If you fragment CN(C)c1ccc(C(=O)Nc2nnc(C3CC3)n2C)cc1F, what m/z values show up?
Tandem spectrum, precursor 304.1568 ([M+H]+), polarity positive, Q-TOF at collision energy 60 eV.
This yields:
77.0394 176
83.0299 87
91.0549 347
95.0298 170
96.0376 139
97.0454 268
109.0456 566
110.0509 338
111.0607 91
117.0579 235
118.0658 315
122.0410 501
123.0484 999
137.0643 95
138.0720 546
166.0673 761
Collision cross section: 174.7
